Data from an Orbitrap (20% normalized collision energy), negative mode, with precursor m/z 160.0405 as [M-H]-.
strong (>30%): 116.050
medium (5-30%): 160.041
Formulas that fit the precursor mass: C9H7NO2 (+0.6 ppm). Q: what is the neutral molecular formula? C9H7NO2. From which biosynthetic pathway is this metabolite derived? Alkaloids; Tryptophan alkaloids; Simple indole alkaloids. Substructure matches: carboxylic acid; benzene ring; indole. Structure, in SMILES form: O=C(O)c1cc2ccccc2[nH]1. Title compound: Indole-2-carboxylic acid.
